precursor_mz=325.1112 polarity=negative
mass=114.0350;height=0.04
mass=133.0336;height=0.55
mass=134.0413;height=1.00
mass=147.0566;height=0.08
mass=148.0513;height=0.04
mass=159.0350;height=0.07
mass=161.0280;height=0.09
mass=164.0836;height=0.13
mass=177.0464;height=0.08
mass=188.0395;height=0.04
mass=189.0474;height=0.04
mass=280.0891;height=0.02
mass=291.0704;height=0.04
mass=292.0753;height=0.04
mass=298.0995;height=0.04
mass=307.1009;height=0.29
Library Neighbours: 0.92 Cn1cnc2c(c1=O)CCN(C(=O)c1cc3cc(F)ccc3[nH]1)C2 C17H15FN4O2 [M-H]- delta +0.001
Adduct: [M-H]-
Formula: C17H15FN4O2
Precursor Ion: C17H14FN4O2-
Neutral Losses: H2O (water) to 307.1009
Groups: amide, benzene ring, indole, pyrimidine, aryl fluoride
Smiles: Cn1cnc2c(c1=O)CCN(C(=O)c1cc3c(F)cccc3[nH]1)C2
Instrument: Bruker timsTOF Pro 2
Collision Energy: 40 eV
Ccs: 180.3
